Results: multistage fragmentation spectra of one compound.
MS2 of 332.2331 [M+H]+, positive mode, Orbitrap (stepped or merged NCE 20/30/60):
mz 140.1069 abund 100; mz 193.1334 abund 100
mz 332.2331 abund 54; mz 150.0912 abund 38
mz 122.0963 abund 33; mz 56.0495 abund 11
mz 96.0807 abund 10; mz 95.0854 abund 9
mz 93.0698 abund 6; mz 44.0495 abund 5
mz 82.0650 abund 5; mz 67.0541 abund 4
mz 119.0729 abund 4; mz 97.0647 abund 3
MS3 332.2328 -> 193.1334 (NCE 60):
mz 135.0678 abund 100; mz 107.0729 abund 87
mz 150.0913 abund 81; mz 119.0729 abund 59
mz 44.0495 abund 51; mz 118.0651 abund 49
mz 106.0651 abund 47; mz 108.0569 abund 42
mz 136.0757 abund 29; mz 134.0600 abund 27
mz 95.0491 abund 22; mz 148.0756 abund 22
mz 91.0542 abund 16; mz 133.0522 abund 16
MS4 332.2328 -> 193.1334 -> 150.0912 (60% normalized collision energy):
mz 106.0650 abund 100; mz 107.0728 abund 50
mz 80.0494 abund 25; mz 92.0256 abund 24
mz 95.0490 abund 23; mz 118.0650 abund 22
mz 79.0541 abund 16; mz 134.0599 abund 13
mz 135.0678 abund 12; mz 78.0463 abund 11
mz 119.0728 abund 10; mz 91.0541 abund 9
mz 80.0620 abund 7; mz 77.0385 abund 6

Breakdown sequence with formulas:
C19H30N3O2+ -(C8H13NO)-> C11H17N2O+ -(C2H5N)-> C9H12NO+
Candidate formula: C19H29N3O2
SMILES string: COc1cccc(N2CCN(C(=O)CCC3CCNCC3)CC2)c1
